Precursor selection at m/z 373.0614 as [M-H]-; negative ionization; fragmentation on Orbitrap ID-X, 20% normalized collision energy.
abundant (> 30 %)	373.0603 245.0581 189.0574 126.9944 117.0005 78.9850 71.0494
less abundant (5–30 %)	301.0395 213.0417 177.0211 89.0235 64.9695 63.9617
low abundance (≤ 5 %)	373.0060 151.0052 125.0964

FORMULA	C15H19ClN2O5S
SMILES	CC(Oc1ccc(Cl)cc1)C(=O)NNC(=O)CC1CCS(=O)(=O)C1
